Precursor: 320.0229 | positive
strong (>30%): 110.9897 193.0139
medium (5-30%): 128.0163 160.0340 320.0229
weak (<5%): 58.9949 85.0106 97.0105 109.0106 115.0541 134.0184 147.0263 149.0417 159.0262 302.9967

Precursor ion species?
[M+H]+
Exact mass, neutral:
319.0159
Formula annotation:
C15H13NOS3
Give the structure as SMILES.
O=C(NCCc1ccc(-c2cccs2)s1)c1cccs1
Instrument:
Orbitrap ID-X
CE:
stepped or merged NCE 15/20/30/60
